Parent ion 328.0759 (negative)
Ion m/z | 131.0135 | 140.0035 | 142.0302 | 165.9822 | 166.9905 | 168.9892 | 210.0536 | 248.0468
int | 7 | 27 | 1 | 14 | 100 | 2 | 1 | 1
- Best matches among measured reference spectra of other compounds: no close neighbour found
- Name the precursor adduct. [M-H]-
- Formula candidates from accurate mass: C15H17ClFNO4 (+0.5 ppm), C9H17F5NO4P (+5.0 ppm), C12H17ClN5O2P (+7.1 ppm); 70 CHNOPSFCl formulas within 10 ppm
- What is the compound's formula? C15H17ClFNO4
- Canonical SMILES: COc1ccc(Cl)cc1CC(=O)N1CCC(CF)(C(=O)O)C1
- Which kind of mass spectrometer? Bruker timsTOF Pro 2
- Collision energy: 60 eV
- Collision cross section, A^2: 173.6
